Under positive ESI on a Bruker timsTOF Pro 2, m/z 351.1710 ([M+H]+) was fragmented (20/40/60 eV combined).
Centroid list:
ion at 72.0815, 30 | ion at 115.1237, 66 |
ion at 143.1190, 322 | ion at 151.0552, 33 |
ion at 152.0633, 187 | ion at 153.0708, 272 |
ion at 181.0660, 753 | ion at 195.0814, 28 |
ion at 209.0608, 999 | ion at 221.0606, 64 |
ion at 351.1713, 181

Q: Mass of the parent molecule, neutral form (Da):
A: 350.1630
Q: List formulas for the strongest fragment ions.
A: 221.0606 C15H9O2+, 209.0608 C14H9O2+, 181.0660 C13H9O+, 153.0708 C12H9+, 152.0633 C12H8+, 151.0552 C12H7+, 143.1190 C7H15N2O+, 115.1237 C6H15N2+
Q: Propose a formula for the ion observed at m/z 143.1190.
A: C7H15N2O+
Q: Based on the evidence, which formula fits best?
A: C21H22N2O3
Q: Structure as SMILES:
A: CCN1CCCN(C(=O)Cc2cc3c(ccc4ccccc43)o2)CC1=O
